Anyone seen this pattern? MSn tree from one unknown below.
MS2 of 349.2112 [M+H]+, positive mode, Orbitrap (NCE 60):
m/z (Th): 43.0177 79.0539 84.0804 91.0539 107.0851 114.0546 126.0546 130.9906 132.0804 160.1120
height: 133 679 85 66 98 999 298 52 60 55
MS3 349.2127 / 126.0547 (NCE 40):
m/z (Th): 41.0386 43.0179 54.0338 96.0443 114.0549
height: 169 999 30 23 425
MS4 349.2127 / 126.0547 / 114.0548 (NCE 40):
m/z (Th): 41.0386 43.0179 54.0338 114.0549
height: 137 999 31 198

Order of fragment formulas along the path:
C19H29N2O4+, minus C13H21NO2 gives C6H8NO2+, minus C gives C5H8NO2+
Formula: C19H28N2O4. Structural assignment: Cc1cc(COCC(=O)N2CC(C)(C)OC3(CC4CCC3C4)C2)no1.
